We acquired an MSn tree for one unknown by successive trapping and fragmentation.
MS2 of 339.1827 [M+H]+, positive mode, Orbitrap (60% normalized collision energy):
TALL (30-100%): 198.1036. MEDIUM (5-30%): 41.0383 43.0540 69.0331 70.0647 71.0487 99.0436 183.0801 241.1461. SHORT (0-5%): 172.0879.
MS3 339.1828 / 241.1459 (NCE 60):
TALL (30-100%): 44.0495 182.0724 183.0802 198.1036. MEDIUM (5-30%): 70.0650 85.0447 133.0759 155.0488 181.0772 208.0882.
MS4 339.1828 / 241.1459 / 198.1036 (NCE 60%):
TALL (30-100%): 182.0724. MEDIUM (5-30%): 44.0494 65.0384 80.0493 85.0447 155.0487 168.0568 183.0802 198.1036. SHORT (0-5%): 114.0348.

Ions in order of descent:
C16H24FN4O3+, minus C5H6O2 gives C11H18FN4O+, minus C2H5N gives C9H13FN3O+
Deduce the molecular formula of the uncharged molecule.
C16H23FN4O3
SMILES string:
CC(C)c1nc(N2CCN(C(=O)C3CCOC3)CC2)[nH]c(=O)c1F
